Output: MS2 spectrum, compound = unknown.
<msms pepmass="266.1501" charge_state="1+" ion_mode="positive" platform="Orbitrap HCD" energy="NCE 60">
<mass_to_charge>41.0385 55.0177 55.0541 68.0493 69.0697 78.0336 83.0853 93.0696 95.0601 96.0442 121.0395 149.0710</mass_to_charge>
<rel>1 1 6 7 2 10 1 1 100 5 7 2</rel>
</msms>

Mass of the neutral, [M+H]+ basis: 266.1501 - 1.0073 = 265.1428 Da
Considering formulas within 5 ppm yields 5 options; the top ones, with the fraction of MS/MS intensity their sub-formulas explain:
C13H19N3O3 +0.7 ppm, 100%
C11H21F2N3S +1.5 ppm, 83%
C10H20FN3O4 -3.6 ppm, 13%
C7H20N7O2P +4.6 ppm, 88%
Best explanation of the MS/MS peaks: C13H19N3O3 (+0.7 ppm, RDBE 6).
Sub-formulas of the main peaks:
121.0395 C6H5N2O+, loss of C7H15NO2
96.0442 C5H6NO+, loss of C8H14N2O2
95.0601 C5H7N2+, loss of C8H13NO3
78.0336 C5H4N+, loss of C8H16N2O3
68.0493 C4H6N+, loss of C9H14N2O3
55.0541 C4H7+, loss of C9H13N3O3
What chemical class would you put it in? Organoheterocyclic compounds > Pyridines and derivatives
Structure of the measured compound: pyroxamide, C13H19N3O3, O=C(CCCCCCC(=O)Nc1cccnc1)NO.
